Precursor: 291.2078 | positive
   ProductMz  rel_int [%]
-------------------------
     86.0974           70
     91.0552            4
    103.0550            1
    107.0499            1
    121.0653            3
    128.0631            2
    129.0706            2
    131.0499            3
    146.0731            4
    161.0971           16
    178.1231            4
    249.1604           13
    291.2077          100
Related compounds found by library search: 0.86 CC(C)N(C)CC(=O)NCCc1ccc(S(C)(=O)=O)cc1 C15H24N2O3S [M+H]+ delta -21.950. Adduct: [M+H]+. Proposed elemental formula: C17H26N2O2. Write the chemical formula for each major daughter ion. 249.1604 C14H21N2O2+, 178.1231 C11H16NO+, 161.0971 C11H13O+, 146.0731 C10H10O+, 121.0653 C8H9O+, 91.0552 C7H7+, 86.0974 C5H12N+. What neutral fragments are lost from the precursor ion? C3H6 (propene) to 249.1604. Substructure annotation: amide; methoxy; tertiary amine; benzene ring. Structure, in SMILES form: COc1cccc(C2CC(NC(=O)CN(C)C(C)C)C2)c1. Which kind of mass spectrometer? Bruker timsTOF Pro 2. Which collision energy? 20/40/60 eV combined. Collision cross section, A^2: 184.4.
